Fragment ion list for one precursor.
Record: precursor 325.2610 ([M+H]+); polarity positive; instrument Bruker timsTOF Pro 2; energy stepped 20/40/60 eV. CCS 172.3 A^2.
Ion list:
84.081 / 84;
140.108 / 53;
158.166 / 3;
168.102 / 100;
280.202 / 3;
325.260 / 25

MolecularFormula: C17H32N4O2. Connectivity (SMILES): CCC(=O)N1CCCCC1C(=O)N1CCN(CCN(C)C)CC1.
